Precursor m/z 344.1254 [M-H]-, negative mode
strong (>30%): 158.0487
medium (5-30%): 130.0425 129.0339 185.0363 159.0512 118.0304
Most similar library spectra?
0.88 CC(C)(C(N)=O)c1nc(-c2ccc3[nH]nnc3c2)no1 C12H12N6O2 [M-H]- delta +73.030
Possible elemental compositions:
C17H19N3O5 (+0.6 ppm), C20H18F3NO (-4.0 ppm), C14H26ClF2NO2S (-4.1 ppm), C10H19F4N7S (-9.3 ppm); 65 CHNOPSFCl formulas within 10 ppm
Which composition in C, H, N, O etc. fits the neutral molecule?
C17H19N3O5
Precursor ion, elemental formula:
C17H18N3O5-
What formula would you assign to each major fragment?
185.0363 C10H5N2O2-, 158.0487 C9H6N2O-, 130.0425 C7H4N3-
Functional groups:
carboxylic acid; amide; methoxy; benzene ring; morpholine; pyrazole
Which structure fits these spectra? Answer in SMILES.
c1cc(OC)ccc1-c1n[nH]cc1C(=O)N1CCOC(CC(=O)O)C1
Instrument:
Bruker timsTOF Pro 2
Energy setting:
60 eV
CCS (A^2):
182.8
